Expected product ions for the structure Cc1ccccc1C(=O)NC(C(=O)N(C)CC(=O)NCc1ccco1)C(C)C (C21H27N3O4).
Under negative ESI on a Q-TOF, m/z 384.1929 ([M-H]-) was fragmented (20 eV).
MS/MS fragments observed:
mz,intensity,formula
134.0611,3,C8H8NO-
167.0827,100,C8H11N2O2-
214.0879,18,C13H12NO2-
216.1030,31,C13H14NO2-
261.1609,16,C15H21N2O2-
313.1572,28,
384.1934,57,C21H26N3O4-
Ion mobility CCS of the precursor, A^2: 190.0
